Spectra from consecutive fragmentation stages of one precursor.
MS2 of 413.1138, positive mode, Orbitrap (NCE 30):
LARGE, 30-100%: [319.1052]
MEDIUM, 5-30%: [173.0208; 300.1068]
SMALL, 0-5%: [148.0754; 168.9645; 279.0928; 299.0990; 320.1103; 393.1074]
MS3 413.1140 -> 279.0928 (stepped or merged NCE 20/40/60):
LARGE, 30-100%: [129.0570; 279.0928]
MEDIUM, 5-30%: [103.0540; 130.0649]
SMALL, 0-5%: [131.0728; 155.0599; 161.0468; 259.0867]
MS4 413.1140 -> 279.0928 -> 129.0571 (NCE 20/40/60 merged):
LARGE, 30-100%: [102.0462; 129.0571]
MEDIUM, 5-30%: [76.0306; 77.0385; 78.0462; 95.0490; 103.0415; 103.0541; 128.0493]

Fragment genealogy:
C19H20F3N2O3S+ -(C2H8F2O2S)-> C17H12FN2O+ -(C8H5FNO)-> C9H7N+
1. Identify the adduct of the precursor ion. [M+H]+
2. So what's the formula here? C19H19F3N2O3S
3. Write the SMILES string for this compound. CCS(=O)(=O)N1CCCc2cc(NC(=O)c3ccccc3C(F)(F)F)ccc21
4. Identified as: N-[1-(ethanesulfonyl)-1,2,3,4-tetrahydroquinolin-6-yl]-2-(trifluoromethyl)benzamide
